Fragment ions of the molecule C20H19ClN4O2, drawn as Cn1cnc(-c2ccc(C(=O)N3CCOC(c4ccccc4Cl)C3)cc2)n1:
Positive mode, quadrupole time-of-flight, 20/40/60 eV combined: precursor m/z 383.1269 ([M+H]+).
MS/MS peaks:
- +++ over 30%: 186.0670, 158.0722
- ++ 5 to 30%: 383.1276, 117.0455, 296.0945, 131.0613
- + up to 5%: 90.0342, 104.0510, 115.0426, 230.0928
